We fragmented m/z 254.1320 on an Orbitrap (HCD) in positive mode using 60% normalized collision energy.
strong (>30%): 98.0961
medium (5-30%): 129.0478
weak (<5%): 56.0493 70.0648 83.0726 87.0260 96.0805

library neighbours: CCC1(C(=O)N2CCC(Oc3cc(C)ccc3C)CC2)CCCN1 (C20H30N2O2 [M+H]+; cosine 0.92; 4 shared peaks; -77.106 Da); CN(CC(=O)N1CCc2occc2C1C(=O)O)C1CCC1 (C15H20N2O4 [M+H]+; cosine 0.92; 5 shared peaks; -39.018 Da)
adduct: [M+H]+
neutral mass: 253.1249
formula: C12H19N3OS
fragments: 129.0478 C5H9N2S+, 98.0961 C6H12N+, 70.0648 C4H8N+, 56.0493 C3H6N+
rdbe: 5
smiles: CCC1(C(=O)Nc2nc(C)c(C)s2)CCCN1
